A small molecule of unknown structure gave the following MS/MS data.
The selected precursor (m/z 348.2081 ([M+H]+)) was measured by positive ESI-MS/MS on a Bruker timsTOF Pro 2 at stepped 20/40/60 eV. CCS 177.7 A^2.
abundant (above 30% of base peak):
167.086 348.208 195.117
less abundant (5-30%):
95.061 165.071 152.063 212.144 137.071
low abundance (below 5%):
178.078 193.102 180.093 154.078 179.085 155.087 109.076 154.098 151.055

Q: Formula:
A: C22H25N3O
Q: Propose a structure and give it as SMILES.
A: N(C(=O)CCc1cnn(C)c1)C(C)Cc1ccc(-c2ccccc2)cc1
